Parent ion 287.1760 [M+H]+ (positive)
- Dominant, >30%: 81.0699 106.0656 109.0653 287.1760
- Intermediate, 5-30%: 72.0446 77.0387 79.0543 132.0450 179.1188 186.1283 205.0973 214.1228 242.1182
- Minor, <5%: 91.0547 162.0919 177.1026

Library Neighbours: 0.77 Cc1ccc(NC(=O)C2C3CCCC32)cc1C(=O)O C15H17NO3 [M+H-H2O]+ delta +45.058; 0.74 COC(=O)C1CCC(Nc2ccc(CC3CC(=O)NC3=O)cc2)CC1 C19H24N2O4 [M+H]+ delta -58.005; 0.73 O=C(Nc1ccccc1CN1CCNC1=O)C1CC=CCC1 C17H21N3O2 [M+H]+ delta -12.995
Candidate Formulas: C17H22N2O2 (+2.1 ppm), C14H26ClF3 (+4.2 ppm), C16H27ClO2 (-4.3 ppm); 16 CHNOPSFCl formulas within 10 ppm
Formula: C17H22N2O2
Smiles: CN(C)C(=O)Cc1ccc(NC(=O)C2C3CCCC32)cc1
Instrument: Bruker timsTOF Pro 2
Collision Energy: stepped 20/40/60 eV
Ccs: 182.1
